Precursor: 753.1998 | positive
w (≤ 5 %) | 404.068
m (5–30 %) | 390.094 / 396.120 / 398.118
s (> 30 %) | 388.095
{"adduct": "[2M+Na]+", "formula": "C16H19N3O5S", "instrument": "Bruker timsTOF Pro 2", "collision_energy": "20/40/60 eV combined", "ccs": "259.3"}
